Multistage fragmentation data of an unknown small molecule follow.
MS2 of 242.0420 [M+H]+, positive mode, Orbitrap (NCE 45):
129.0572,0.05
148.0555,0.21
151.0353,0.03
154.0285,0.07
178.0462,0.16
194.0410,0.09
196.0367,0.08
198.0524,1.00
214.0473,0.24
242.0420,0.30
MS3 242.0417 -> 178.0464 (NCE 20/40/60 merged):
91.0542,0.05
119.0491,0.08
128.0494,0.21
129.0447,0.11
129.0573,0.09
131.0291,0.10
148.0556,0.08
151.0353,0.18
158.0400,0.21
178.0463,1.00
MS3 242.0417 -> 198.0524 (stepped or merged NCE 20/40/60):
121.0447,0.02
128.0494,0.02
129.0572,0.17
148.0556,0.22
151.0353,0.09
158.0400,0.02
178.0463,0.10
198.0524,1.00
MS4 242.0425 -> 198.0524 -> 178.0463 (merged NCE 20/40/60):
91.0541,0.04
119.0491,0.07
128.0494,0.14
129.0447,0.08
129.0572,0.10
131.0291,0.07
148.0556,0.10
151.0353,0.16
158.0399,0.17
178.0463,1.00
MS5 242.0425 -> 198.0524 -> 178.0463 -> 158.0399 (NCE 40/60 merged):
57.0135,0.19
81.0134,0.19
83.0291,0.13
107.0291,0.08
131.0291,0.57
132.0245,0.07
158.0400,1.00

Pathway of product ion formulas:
C11H7F3NO2+ -(CHFO2)-> C10H6F2N+
C11H7F3NO2+ -(CO2)-> C10H7F3N+ -(FH)-> C10H6F2N+ -(FH)-> C10H5FN+
Question: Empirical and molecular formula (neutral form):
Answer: C11H6F3NO2
Question: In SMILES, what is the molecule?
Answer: O=C(O)c1cnc2ccccc2c1C(F)(F)F
Question: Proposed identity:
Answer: 4-(trifluoromethyl)quinoline-3-carboxylic Acid
